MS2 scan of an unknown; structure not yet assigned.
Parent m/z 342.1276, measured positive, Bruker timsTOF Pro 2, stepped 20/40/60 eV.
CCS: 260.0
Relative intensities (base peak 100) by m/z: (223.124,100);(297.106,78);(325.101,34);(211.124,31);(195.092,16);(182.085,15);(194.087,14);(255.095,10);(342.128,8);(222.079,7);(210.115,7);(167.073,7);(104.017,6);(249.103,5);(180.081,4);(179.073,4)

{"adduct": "[M+H]+", "formula": "C18H19N3O2S", "smiles": "CCn1c2ccccc2c2cc(NC(=O)CSCC(N)=O)ccc21"}
